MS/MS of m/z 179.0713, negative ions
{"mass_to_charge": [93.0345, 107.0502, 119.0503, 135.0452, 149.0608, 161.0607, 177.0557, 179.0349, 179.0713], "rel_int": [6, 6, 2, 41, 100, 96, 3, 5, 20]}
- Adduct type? [M-H]-
- Formula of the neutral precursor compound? C10H12O3
- Fragment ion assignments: 161.0607 C10H9O2-, 149.0608 C9H9O2-, 135.0452 C8H7O2-, 107.0502 C7H7O-, 93.0345 C6H5O-
- Class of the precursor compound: Organic oxygen compounds > Organooxygen compounds > Carbonyl compounds
- Substructures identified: ketone, phenol, alcohol, benzene ring
- Predicted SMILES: CC(=O)c1ccc(O)c(CCO)c1
- Which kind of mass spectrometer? Orbitrap ID-X
- Energy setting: NCE 30
